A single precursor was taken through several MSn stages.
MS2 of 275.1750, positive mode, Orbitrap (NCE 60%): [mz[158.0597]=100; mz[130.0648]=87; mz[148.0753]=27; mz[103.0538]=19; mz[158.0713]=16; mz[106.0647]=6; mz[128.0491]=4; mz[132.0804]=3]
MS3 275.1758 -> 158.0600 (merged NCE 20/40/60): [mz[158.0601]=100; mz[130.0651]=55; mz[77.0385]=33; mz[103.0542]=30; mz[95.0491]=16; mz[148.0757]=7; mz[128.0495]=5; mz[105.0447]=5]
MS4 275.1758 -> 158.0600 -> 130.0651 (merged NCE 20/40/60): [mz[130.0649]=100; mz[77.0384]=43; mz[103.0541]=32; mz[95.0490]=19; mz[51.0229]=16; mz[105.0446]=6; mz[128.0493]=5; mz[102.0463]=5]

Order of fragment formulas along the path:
C16H23N2O2+ -(C6H15NO)-> C10H8NO+ -(CO)-> C9H8N+
Adduct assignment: [M+H]+. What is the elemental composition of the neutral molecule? C16H22N2O2. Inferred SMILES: CCC(C)C(CO)NC(=O)c1ccc2ccn(C)c2c1.
